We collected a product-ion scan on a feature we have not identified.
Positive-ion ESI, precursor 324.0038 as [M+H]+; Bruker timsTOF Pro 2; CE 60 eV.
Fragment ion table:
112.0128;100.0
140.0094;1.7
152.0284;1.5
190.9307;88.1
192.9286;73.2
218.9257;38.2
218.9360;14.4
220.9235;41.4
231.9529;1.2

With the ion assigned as [M+H]+, the free molecule has mass 324.0038 - 1.0073 = 322.9965.
Elemental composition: C11H12BrF2NO3, -1.0 ppm, RDBE 5.
Interpreting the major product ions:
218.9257 C7H2BrF2O+, loss of C4H11NO2
190.9307 C6H2BrF2+, loss of C5H11NO3
112.0128 C6H2F2+, loss of C5H11BrNO3
Substructures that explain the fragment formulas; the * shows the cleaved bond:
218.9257 *C(=O)c1cc(F)cc(Br)c1F
190.9307 *c1cc(F)cc(Br)c1F
112.0128 *c1cc(F)cc(*)c1F
Annotated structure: 3-bromo-N-[(2S)-2,3-dihydroxypropyl]-2,5-difluoro-N-methylbenzamide (C11H12BrF2NO3), c1(Br)cc(F)cc(C(=O)N(C)CC(O)CO)c1F
